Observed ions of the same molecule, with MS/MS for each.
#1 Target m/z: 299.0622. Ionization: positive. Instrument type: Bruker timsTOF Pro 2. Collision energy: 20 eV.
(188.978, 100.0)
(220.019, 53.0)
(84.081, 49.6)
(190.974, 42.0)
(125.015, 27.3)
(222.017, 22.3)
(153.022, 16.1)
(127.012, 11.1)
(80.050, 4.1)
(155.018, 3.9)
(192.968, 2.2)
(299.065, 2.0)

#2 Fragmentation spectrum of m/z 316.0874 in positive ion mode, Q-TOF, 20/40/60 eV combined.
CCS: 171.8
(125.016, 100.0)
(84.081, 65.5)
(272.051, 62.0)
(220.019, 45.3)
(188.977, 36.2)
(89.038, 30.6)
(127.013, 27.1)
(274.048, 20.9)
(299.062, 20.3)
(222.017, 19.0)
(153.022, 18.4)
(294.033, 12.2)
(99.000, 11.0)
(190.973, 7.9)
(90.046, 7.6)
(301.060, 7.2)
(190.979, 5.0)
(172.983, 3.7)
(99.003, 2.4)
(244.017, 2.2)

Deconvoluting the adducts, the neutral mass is 298.0549 from 299.0622 as [M+H]+, 298.0536 from 316.0874 as [M+NH4]+.
Q: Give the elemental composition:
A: C13H15ClN2O2S
Q: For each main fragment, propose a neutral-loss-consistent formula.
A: from the [M+NH4]+ precursor, 272.051 C12H15ClNO2S+; 220.019 C8H11ClNO2S+; 188.977 C7H6ClO2S+; 125.016 C7H6Cl+; 84.081 C5H10N+
Q: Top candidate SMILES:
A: Cc1ccc(Cl)c(S(=O)(=O)N(C)C2(C#N)CCC2)c1
